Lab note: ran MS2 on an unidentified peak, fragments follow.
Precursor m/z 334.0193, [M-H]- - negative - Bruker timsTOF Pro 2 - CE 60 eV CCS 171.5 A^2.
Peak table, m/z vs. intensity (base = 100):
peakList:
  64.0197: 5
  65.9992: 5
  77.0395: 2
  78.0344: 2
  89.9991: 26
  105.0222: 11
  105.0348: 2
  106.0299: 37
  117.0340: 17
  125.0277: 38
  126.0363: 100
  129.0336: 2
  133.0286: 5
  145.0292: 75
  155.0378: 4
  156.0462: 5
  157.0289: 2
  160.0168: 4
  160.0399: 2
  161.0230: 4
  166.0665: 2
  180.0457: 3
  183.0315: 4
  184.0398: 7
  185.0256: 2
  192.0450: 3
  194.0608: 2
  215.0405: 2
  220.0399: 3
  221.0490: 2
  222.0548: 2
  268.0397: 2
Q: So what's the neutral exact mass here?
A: 335.0264
Q: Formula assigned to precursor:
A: C15H9FNO5S-
Q: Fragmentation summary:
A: 145.0292 C9H5O2-, 126.0363 C6H5FNO-, 117.0340 C8H5O-, 106.0299 C6H4NO-, 105.0222 C6H3NO-
Q: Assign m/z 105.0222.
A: C6H3NO-
Q: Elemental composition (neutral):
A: C15H10FNO5S
Q: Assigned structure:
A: O=c1ccc2cc(S(=O)(=O)Nc3cc(O)cc(F)c3)ccc2o1
Q: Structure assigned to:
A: N-(3-fluoro-5-hydroxyphenyl)-2-oxo-2H-chromene-6-sulfonamide
